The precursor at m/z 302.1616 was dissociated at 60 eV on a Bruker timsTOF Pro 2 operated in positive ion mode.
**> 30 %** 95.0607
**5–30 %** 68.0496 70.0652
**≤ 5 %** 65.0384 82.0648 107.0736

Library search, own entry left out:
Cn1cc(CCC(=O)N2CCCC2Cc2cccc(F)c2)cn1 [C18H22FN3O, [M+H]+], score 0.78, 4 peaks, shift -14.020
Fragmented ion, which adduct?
[M+H]+
Formulas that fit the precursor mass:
C7H21ClFN9O (+0.5 ppm), C15H19N5O2 (+1.5 ppm), C12H25F2NO3S (+6.6 ppm), C7H24ClN9S (-6.9 ppm); 23 CHNOPSFCl formulas within 10 ppm
Formula:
C15H19N5O2
What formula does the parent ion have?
C15H20N5O2+
Determine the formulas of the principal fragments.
95.0607 C5H7N2+, 70.0652 C4H8N+, 68.0496 C4H6N+
What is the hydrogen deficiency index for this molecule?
9
Substance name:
1-[2-(5-cyclopropyl-1,2,4-oxadiazol-3-yl)pyrrolidin-1-yl]-2-(4-methyl-1H-pyrazol-1-yl)ethan-1-one
Structure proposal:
Cc1cnn(CC(=O)N2CCCC2c2noc(C3CC3)n2)c1
